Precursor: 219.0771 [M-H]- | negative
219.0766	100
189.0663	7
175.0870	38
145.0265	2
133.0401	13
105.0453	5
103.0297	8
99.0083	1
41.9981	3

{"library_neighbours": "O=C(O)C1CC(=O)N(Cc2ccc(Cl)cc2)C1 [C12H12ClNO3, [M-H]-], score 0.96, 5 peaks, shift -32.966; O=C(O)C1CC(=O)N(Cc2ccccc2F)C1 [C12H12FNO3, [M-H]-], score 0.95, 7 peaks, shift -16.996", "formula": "C11H12N2O3", "fragments": "189.0663 C10H9N2O2-, 175.0870 C10H11N2O-, 133.0401 C7H5N2O-, 105.0453 C6H5N2-, 103.0297 C6H3N2-", "neutral_losses": "CH2O (formaldehyde) to 189.0663; CO2 (carbon dioxide) to 175.0870", "groups": "carboxylic acid; lactam; pyridine", "smiles": "O=C(O)C1CC(=O)N(Cc2cccnc2)C1", "instrument": "Orbitrap ID-X", "collision_energy": "20% (normalized)"}
